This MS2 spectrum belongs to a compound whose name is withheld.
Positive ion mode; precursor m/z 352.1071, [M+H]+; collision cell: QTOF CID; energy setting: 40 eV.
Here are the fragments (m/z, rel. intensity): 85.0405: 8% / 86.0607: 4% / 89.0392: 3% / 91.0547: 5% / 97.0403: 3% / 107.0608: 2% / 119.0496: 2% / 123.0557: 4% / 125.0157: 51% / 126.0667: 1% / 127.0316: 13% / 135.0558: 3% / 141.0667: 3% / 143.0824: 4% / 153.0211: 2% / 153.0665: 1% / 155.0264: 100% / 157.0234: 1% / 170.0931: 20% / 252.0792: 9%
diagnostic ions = 125.0157 = chlorobenzyl; 91.0547 = benzyl/tropylium
formula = C16H18ClN3O4
groups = amide, methoxy, benzene ring, pyrazole, aryl chloride
smiles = c1(CC(=O)NC2COCC2Oc2cn[nH]c2)c(Cl)cccc1OC
